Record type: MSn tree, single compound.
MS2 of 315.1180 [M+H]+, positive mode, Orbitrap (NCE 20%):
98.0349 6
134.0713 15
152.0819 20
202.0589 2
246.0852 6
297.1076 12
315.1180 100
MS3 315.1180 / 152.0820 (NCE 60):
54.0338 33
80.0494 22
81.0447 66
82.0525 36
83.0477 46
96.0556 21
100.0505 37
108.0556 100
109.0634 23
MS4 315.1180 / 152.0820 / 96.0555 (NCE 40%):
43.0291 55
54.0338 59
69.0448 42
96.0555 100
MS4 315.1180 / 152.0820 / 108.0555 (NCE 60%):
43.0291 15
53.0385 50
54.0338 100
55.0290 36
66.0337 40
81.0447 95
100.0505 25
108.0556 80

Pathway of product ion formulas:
C12H14F3N6O+, minus C5H4F3N3 gives C7H10N3O+, minus C3H4O gives C4H6N3+
C12H14F3N6O+, minus C5H4F3N3 gives C7H10N3O+, minus C2H4O gives C5H6N3+
State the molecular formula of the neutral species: C12H13F3N6O
Translate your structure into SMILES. FC(F)(F)c1ccnc(NCC2CCC(c3ncn[nH]3)O2)n1
